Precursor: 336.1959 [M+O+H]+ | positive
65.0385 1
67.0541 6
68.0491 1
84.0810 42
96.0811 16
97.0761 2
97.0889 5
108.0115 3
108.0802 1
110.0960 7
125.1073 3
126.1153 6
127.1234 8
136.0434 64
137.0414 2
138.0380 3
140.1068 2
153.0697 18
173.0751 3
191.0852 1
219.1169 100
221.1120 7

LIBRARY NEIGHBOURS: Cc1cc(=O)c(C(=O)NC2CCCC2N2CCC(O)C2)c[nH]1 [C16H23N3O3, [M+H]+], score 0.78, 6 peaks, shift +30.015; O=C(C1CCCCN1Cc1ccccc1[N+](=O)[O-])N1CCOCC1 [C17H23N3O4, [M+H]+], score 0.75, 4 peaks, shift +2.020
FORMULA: C14H29N3O3S
SMILES: CCS(=O)(=O)NCCNC1CCCC1N1CCC(OC)C1
INSTRUMENT: Bruker timsTOF Pro 2
COLLISION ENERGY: 40 eV
CCS: 173.7
